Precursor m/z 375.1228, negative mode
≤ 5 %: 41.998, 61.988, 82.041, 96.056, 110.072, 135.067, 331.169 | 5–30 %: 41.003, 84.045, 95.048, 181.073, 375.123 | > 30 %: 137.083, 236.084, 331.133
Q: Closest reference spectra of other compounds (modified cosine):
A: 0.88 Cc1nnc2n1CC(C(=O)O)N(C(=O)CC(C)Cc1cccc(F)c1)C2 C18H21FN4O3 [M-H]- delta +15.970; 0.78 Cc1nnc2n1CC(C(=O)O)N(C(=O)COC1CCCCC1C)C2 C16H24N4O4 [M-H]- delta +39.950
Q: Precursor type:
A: [M-H]-
Q: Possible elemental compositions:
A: C18H21ClN4O3 (-0.4 ppm), C24H21FOS (+1.0 ppm), C16H20N6O3S (-4.5 ppm); 64 CHNOPSFCl formulas within 5 ppm
Q: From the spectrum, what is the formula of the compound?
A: C18H21ClN4O3
Q: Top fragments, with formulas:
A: 331.133 C17H20ClN4O-, 236.084 C13H15ClNO-, 137.083 C6H9N4-, 84.045 C4H6NO-, 41.003 C2HO-
Q: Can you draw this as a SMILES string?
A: Cc1nnc2n1CC(C(=O)O)N(C(=O)CC(C)Cc1ccc(Cl)cc1)C2
Q: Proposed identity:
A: 7-[4-(4-chlorophenyl)-3-methylbutanoyl]-3-methyl-5H,6H,7H,8H-[1,2,4]triazolo[4,3-a]pyrazine-6-carboxylic acid
Q: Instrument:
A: Orbitrap ID-X
Q: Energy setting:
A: NCE 15/20/60 merged
